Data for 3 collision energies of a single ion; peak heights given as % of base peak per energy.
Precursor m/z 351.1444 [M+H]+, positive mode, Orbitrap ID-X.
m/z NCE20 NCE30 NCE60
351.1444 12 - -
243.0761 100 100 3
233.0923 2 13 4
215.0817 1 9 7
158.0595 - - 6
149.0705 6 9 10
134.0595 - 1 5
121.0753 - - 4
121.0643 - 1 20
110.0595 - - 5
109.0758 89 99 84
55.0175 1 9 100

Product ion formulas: 243.0761 C13H11N2O3+; 109.0758 C6H9N2+
Identify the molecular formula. C19H18N4O3
Structure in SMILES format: COc1ccc(-c2cc(=O)n(CC(=O)Nc3cccc(C)n3)cn2)cc1
